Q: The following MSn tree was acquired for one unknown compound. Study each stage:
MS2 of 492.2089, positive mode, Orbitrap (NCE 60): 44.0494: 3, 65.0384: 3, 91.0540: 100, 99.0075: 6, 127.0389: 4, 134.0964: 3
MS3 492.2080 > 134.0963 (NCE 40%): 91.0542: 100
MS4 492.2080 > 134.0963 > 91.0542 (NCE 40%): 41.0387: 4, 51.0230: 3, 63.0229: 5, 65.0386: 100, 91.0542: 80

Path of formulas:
C22H30N5O8+ -(C13H18N4O8)-> C9H12N+ -(C2H5N)-> C7H7+
1. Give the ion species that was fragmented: [M+H]+
2. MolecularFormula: C22H29N5O8
3. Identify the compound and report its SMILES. CCOC(=O)C=CC(=O)N(CC(N)=O)NC(=O)C(C)NC(=O)C(C)NC(=O)OCc1ccccc1
